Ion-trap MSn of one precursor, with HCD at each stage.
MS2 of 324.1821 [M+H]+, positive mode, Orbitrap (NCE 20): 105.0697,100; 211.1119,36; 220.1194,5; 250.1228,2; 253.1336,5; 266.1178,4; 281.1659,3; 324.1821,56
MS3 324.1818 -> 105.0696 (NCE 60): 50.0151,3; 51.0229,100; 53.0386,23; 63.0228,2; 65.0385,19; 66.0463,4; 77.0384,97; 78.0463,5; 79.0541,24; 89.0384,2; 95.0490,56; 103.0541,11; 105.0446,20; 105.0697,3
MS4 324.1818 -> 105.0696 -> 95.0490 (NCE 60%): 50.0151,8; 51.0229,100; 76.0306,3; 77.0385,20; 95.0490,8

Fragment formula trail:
C18H22N5O+ -(C10H13N5O)-> C8H9+
Give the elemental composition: C18H21N5O
Please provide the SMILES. CCn1nnnc1NCc1cccc(OCc2ccc(C)cc2)c1
